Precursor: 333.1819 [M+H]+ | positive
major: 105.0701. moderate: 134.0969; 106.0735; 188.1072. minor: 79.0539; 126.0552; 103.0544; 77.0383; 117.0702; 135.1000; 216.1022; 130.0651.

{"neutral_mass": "332.1736", "candidate_formulas": "C18H24N2O4 (+3.1 ppm), C12H25N6O3P (+6.2 ppm), C18H25ClN4 (-6.5 ppm), C23H24O2 (-9.1 ppm); 36 CHNOPSFCl formulas within 10 ppm", "formula": "C18H24N2O4", "smiles": "CCOC(=O)C(C)NC(=O)C1CC(=O)N(CCc2ccccc2)C1", "instrument": "Bruker timsTOF Pro 2", "collision_energy": "40 eV", "ccs": "178.6"}
